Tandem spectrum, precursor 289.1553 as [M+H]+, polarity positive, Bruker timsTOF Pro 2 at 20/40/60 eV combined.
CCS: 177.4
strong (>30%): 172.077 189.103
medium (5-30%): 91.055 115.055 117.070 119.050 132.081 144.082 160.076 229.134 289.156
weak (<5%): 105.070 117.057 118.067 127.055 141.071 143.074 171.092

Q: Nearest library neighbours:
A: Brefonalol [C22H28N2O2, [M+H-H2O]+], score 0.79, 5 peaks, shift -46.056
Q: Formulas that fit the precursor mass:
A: C16H20N2O3 (+2.2 ppm), C14H25O4P (-3.5 ppm), C11H21ClN6O (+5.2 ppm), C16H20F4 (-7.3 ppm); 20 CHNOPSFCl formulas within 10 ppm
Q: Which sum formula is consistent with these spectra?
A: C16H20N2O3
Q: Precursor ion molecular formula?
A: C16H21N2O3+
Q: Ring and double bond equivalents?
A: 8
Q: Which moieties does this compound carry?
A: carboxylic acid, secondary amine, benzene ring
Q: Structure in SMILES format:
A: Cc1ccc(-c2cc(CNC(C)(C)CC(=O)O)on2)cc1
